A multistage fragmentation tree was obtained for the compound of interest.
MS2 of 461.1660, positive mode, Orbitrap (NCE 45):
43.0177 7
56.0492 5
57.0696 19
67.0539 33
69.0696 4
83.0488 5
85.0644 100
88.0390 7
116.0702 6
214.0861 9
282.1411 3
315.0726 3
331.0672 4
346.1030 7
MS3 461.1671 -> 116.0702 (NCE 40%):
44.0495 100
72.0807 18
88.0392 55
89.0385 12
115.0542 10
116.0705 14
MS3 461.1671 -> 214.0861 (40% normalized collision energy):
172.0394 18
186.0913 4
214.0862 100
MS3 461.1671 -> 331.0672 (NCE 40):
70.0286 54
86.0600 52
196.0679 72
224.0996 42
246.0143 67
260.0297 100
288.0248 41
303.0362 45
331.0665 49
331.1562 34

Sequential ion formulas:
C19H27F2N4O5S+ -(C14H17F2N3O3S)-> C5H10NO2+
C19H27F2N4O5S+ -(C7H14O2)-> C12H13F2N4O3S+
adduct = [M+H]+
formula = C19H26F2N4O5S
class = Organoheterocyclic compounds > Diazinanes > Piperazines
smiles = CCOC(=O)N1CCN(c2nc(F)c3c(c2F)S(=O)(=O)CCN3CC2CCCO2)CC1
